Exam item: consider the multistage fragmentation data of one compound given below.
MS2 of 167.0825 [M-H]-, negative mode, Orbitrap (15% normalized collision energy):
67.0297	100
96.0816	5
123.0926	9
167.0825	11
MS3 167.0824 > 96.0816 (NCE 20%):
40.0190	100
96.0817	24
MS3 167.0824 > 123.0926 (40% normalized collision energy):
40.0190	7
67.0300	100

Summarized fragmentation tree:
C8H11N2O2- -(CO2)-> C7H11N2-
1. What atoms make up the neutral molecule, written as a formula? C8H12N2O2
2. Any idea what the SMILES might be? CCC(C)n1nccc1C(=O)O
